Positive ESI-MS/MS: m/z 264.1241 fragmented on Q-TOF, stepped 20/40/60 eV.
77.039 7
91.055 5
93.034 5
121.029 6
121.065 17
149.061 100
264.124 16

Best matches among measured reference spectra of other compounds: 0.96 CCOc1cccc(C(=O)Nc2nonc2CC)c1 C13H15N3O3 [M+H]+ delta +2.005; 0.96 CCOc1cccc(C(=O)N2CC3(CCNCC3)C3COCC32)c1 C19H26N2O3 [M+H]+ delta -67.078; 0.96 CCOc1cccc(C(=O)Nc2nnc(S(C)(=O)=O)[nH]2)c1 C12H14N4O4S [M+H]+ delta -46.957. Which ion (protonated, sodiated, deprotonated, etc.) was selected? [M+H]+. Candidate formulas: C14H17NO4 (+4.0 ppm), C12H14FN5O (-5.4 ppm), C9H15F2N5O2 (-9.7 ppm); 16 CHNOPSFCl formulas within 10 ppm. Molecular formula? C14H17NO4. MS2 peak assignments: 149.061 C9H9O2+; 121.065 C8H9O+; 121.029 C7H5O2+; 93.034 C6H5O+; 91.055 C7H7+; 77.039 C6H5+. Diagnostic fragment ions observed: 77.039 = phenyl. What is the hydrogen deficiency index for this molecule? 7. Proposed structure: CCOc1cccc(C(=O)N2CCC(C(=O)O)C2)c1.
